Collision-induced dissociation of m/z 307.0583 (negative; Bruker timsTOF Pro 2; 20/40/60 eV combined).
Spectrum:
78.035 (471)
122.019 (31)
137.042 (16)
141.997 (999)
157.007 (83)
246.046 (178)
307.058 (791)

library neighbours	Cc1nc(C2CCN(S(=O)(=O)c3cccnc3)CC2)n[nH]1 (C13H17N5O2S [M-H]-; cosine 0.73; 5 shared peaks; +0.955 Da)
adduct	[M-H]-
candidate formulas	C14H16N2O2S2 (+0.8 ppm), C9H11F3N6OS (-3.7 ppm), C11H14F2N2O4S (+4.4 ppm), C13H21ClO2S2 (-5.1 ppm); 78 CHNOPSFCl formulas within 10 ppm
formula	C14H16N2O2S2
fragments	246.046 C12H10N2O2S-; 157.007 C5H5N2O2S-; 141.997 C5H4NO2S-; 78.035 C5H4N-
rdbe	8
name	N-[2-(methylsulfanyl)-1-phenylethyl]pyridine-3-sulfonamide
smiles	CSCC(NS(=O)(=O)c1cccnc1)c1ccccc1
